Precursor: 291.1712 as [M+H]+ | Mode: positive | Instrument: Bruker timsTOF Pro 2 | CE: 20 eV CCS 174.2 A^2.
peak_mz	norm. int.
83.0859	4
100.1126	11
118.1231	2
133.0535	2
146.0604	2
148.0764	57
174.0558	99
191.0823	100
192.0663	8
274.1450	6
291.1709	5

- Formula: C16H22N2O3
- SMILES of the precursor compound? CCCC(C)(CO)NC(=O)c1cc2cc(OC)ccc2[nH]1
- Exam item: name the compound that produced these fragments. N-(1-hydroxy-2-methylpentan-2-yl)-5-methoxy-1H-indole-2-carboxamide
